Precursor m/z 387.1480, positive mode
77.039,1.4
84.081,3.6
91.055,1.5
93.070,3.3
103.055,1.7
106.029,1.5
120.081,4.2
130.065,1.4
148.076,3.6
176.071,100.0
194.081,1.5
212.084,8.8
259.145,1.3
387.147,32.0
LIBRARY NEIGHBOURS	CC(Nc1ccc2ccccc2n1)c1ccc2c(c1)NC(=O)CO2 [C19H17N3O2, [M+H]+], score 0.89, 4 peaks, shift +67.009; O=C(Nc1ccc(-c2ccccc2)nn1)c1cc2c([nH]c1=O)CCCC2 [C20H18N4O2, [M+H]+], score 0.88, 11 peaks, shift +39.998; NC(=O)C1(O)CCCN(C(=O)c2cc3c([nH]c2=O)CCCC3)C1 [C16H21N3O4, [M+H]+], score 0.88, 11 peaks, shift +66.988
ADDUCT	[M+H]+
NEUTRAL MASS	386.1397
CANDIDATE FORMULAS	C21H23ClN2O3 (+2.6 ppm), C9H20F6N8S (-7.4 ppm), C18H23FO8 (+7.8 ppm), C16H25F3O5S (+8.4 ppm); 121 CHNOPSFCl formulas within 10 ppm
FORMULA	C21H23ClN2O3
FRAGMENTS	212.084 C11H15ClNO+, 176.071 C10H10NO2+, 148.076 C9H10NO+, 120.081 C8H10N+, 93.070 C7H9+, 84.081 C5H10N+
NAME	3-[3-(2-chlorophenoxy)piperidine-1-carbonyl]-1,2,5,6,7,8-hexahydroquinolin-2-one
SMILES	O=C(c1cc2c([nH]c1=O)CCCC2)N1CCCC(Oc2ccccc2Cl)C1
INSTRUMENT	Bruker timsTOF Pro 2
COLLISION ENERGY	stepped 20/40/60 eV
CCS	186.2
